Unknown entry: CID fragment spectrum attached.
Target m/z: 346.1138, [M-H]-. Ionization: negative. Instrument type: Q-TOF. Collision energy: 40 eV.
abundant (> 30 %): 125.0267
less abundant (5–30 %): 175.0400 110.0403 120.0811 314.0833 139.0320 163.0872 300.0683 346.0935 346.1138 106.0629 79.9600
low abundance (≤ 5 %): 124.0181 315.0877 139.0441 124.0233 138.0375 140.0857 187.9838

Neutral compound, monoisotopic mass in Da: 347.1203
What's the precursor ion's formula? C15H21FNO5S-
Main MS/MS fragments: 139.0320 C3H9NO3S-; 110.0403 C6H5FN-
The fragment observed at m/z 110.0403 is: C6H5FN-
Neutral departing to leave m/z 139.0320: C12H12FO2
What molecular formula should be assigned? C15H22FNO5S
functional_groups: methoxy, aniline nitrogen, sulfonamide, benzene ring, aryl fluoride
Putative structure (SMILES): COc1cc(F)ccc1NS(=O)(=O)CC(OC)C1CCOCC1
